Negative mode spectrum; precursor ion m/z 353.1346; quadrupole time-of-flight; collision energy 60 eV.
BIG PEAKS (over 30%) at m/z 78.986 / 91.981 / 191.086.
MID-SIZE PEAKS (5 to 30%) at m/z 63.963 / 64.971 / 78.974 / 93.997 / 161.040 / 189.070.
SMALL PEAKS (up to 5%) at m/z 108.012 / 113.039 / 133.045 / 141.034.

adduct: [M-H]-
candidate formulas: C17H23FN2O3S (+1.5 ppm), C12H18F4N6O2 (-2.4 ppm), C18H24FO4P (+6.4 ppm), C14H24ClF5O2 (+9.5 ppm); 77 CHNOPSFCl formulas within 10 ppm
formula: C17H23FN2O3S
rdbe: 7
groups: amide; sulfonamide; benzene ring; piperidine; aryl fluoride
smiles: c1(C=CCC(=O)N2CCCCC2CNS(C)(=O)=O)ccc(F)cc1
